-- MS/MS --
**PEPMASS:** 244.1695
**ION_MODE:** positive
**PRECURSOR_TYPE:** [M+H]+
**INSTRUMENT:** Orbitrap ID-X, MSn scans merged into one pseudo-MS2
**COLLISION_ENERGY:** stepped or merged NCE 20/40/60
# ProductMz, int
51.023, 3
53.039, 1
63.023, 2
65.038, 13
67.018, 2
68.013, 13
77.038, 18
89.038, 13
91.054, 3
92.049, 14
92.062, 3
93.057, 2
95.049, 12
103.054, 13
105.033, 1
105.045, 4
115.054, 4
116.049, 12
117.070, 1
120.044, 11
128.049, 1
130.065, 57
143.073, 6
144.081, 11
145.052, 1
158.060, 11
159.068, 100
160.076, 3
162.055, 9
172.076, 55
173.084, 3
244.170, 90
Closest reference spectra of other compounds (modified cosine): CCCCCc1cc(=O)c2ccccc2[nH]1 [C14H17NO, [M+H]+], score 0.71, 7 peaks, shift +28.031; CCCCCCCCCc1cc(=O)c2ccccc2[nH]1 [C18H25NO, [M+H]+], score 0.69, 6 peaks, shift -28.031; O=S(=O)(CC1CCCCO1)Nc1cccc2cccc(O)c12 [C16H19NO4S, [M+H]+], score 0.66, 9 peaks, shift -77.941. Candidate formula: C16H21NO. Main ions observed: 172.076 C11H10NO+; 159.068 C10H9NO+; 130.065 C9H8N+; 116.049 C8H6N+; 77.038 C6H5+. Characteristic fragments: 77.038 = phenyl. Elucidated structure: CCCCCCCc1cc(=O)c2ccccc2[nH]1. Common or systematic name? 2-heptylquinolin-4(1H)-one. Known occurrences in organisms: Ruta graveolens, Pseudomonas aeruginosa.
